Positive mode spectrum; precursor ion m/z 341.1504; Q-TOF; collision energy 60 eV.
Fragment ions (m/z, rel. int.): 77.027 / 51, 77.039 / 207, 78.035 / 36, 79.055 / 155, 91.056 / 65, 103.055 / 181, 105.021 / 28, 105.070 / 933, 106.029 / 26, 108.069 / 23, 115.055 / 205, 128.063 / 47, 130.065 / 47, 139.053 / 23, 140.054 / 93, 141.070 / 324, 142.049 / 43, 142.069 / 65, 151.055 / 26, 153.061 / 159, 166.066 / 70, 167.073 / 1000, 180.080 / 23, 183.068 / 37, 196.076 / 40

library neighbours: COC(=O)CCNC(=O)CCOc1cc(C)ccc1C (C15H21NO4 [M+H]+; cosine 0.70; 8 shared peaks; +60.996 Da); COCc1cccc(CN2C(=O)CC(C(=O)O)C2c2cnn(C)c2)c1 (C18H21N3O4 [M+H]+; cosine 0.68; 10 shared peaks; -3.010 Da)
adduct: [M+H]+
candidate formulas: C12H20N8O2S (+0.4 ppm), C19H20N2O4 (+2.4 ppm), C9H21FN8O3S (-3.0 ppm), C9H24N8O2S2 (-9.5 ppm); 62 CHNOPSFCl formulas within 10 ppm
formula: C19H20N2O4
fragments: 167.073 C12H9N+; 166.066 C12H8N+; 141.070 C11H9+; 115.055 C9H7+; 105.070 C8H9+; 103.055 C8H7+; 79.055 C6H7+; 77.039 C6H5+
rdbe: 11
smiles: O=C(O)c1ccc(C(=O)N(CCc2ccccc2)C2CCOC2)cn1
